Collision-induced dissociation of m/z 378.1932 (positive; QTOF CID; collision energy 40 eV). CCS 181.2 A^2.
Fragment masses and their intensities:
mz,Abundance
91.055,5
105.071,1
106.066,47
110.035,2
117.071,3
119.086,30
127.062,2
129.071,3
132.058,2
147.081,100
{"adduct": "[M+H]+", "fragments": "147.081 C10H11O+; 119.086 C9H11+; 106.066 C7H8N+", "diagnostic_ions": "91.055 = benzyl/tropylium", "formula": "C21H23N5O2", "rdbe": "13", "smiles": "Cc1cccc2c1OCCC2NC(=O)Nc1ccn(CCc2ccncc2)n1"}
